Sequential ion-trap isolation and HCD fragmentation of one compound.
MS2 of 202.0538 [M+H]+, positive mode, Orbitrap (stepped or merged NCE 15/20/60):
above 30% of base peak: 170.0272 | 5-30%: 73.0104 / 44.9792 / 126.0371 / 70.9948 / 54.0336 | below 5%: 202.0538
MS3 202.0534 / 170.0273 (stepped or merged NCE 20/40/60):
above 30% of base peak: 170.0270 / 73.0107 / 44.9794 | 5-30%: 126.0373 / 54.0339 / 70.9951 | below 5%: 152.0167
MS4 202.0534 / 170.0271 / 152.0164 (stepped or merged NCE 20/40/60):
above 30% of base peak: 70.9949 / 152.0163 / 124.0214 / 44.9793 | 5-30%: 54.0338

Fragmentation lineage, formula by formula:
C8H12NO3S+, minus CH4O gives C7H8NO2S+, minus H2O gives C7H6NOS+
1. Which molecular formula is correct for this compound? C8H11NO3S
2. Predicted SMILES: COC(C)c1nc(C)c(C(=O)O)s1
